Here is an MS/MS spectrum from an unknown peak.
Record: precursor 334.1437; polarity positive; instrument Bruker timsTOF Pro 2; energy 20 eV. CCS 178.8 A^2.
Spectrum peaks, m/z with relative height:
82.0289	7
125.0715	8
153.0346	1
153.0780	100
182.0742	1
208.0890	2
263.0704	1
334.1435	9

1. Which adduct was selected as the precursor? [M+H]+
2. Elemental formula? C16H20ClN5O
3. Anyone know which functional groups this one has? amide, aniline nitrogen, benzene ring, piperazine, aryl chloride
4. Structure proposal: Cn1cc(C(=O)N2CCN(c3ccc(Cl)cc3)CC2(C)C)nn1
